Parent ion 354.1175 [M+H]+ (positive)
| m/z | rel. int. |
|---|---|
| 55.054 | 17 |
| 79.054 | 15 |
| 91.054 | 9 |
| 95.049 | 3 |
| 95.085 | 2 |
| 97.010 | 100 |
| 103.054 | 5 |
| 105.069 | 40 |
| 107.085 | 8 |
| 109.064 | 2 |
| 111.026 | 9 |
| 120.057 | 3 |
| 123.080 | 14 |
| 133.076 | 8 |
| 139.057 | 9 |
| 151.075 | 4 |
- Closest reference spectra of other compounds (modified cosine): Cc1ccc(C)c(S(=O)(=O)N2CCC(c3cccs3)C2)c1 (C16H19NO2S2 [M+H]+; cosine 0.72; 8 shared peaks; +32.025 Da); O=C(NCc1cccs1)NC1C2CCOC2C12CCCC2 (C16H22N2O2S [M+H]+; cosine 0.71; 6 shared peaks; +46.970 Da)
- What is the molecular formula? C17H23NO3S2
- Assign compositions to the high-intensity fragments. 139.057 C8H11S+; 123.080 C8H11O+; 105.069 C8H9+; 91.054 C7H7+; 55.054 C4H7+
- functional_groups: methoxy; sulfonamide; benzene ring; thiophene
- SMILES: COc1cc(C)c(C)cc1S(=O)(=O)NCC(C)(C)c1ccsc1
- Instrument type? Orbitrap ID-X
- Energy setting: NCE 60%
